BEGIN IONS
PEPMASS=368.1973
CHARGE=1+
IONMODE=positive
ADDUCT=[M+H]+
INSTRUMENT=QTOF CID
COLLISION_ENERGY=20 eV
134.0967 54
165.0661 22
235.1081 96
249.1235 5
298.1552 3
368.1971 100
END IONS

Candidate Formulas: C21H25N3O3 (+1.2 ppm), C11H26FN9O2S (-3.8 ppm), C16H34ClN3S2 (+4.8 ppm), C16H31F2N3S2 (-7.4 ppm), C18H35Cl2NS (+9.0 ppm); 49 CHNOPSFCl formulas within 10 ppm
Formula: C21H25N3O3
Fragments: 249.1235 C13H17N2O3+, 235.1081 C12H15N2O3+, 165.0661 C8H9N2O2+, 134.0967 C9H12N+
Smiles: CN1CCN(C(=O)c2ccnc(OC3CCOC3)c2)C(c2ccccc2)C1
Name: 4-methyl-1-[2-(oxolan-3-yloxy)pyridine-4-carbonyl]-2-phenylpiperazine
